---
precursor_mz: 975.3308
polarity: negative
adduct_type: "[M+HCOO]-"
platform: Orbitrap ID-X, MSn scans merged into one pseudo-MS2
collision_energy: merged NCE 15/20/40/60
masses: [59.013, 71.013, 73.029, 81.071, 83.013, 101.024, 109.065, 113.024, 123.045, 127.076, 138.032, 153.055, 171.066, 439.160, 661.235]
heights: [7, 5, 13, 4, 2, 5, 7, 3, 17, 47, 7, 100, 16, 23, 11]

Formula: C42H58O23
Fragments: 661.235 C29H41O17-; 171.066 C8H11O4-; 138.032 C7H6O3-; 101.024 C4H5O3-; 73.029 C3H5O2-; 71.013 C3H3O2-; 59.013 C2H3O2-
Diagnostic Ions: 113.024 = hexuronic-acid or hexose ring fragment; 59.013 = acetate or sugar cross-ring ion
Class: Organic oxygen compounds > Organooxygen compounds
Smiles: CC(=O)OCC1OC(OC(CC(=O)OCc2ccc(OC3OC(CO)C(O)C(O)C3O)cc2)(CC(C)C)C(=O)OCc2ccc(OC3OC(CO)C(O)C(O)C3O)cc2)C(O)C(O)C1O
Name: Gymnoside III
Reported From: Gymnadenia conopsea
